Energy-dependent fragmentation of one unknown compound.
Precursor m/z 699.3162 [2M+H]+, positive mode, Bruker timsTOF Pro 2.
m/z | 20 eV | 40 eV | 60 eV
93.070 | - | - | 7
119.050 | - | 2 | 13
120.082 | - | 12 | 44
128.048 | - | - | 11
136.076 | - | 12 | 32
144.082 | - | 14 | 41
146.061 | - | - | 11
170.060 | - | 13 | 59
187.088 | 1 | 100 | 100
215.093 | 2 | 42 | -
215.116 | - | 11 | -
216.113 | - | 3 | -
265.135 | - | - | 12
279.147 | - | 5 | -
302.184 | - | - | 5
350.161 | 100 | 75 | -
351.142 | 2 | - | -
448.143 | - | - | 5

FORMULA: C19H19N5O2
SMILES: Cc1ccccc1C(=O)NC(C)c1ccc(-n2cc(C(N)=O)nn2)cc1
